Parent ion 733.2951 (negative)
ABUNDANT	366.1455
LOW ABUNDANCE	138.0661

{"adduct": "[2M-H]-", "formula": "C18H20F3N3O2", "groups": "amide; benzene ring; pyrazole; trifluoromethyl", "smiles": "Cc1[nH]nc(C(=O)NC2(c3cccc(C(F)(F)F)c3)CCOCC2)c1C", "name": "4,5-dimethyl-N-{4-[3-(trifluoromethyl)phenyl]oxan-4-yl}-1H-pyrazole-3-carboxamide", "instrument": "Bruker timsTOF Pro 2", "collision_energy": "stepped 20/40/60 eV", "ccs": "256.3"}
